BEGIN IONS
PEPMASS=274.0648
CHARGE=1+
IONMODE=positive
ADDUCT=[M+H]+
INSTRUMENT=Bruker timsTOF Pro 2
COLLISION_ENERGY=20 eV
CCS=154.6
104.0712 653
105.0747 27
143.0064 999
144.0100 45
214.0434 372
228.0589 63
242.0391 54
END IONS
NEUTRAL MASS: 273.0568
FORMULA: C12H13ClFNO3
FRAGMENTS: 242.0391 C11H10ClFNO2+; 228.0589 C11H12ClFNO+; 214.0434 C10H10ClFNO+; 143.0064 C7H5ClF+; 104.0712 C4H10NO2+
NEUTRAL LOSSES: CH4O (methanol) to 242.0391; CH2O2 (formic acid (or H2O + CO)) to 228.0589
GROUPS: ester; amide; methoxy; benzene ring; aryl fluoride; aryl chloride
SMILES: COC(=O)C(C)NC(=O)Cc1ccc(F)cc1Cl
